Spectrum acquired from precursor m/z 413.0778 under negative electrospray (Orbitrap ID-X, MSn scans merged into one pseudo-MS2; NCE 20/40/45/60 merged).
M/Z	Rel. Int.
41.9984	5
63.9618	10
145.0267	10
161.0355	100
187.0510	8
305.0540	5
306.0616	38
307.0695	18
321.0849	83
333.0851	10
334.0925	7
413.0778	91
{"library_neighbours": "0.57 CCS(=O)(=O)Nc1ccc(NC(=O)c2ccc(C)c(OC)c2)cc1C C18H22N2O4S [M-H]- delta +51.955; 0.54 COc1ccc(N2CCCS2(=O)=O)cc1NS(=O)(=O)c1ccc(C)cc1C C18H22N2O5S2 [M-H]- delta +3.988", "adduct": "[M-H]-", "neutral_mass": "414.0861", "candidate_formulas": "C11H21ClF2N2O10 (-0.5 ppm), C11H25F2N2O6PS2 (-2.2 ppm), C18H17F3N2O4S (-2.5 ppm), C20H15FN2O7 (-3.0 ppm), C11H17F2N6O7P (-3.3 ppm); 135 CHNOPSFCl formulas within 5 ppm", "formula": "C18H17F3N2O4S", "fragments": "321.0849 C16H12F3N2O2-; 307.0695 C15H10F3N2O2-; 161.0355 C8H5N2O2-", "smiles": "FC(F)(F)c1cccc(C(=O)Nc2cc(N3CCCS3(=O)=O)ccc2OC)c1"}
